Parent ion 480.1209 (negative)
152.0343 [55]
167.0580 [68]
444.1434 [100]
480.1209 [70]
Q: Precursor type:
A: [M+Cl]-
Q: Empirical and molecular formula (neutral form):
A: C21H24ClN5O4
Q: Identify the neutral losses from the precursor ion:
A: ClH (hydrogen chloride) to 444.1434
Q: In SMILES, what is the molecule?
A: COc1cc(NC(=O)C2CCCN(c3nnc4ccc(Cl)cn34)C2)cc(OC)c1OC
Q: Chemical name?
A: 1-{6-CHLORO-[1,2,4]TRIAZOLO[4,3-A]PYRIDIN-3-YL}-N-(3,4,5-TRIMETHOXYPHENYL)PIPERIDINE-3-CARBOXAMIDE
Q: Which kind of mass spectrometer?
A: Orbitrap ID-X
Q: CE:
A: merged NCE 15/20/60
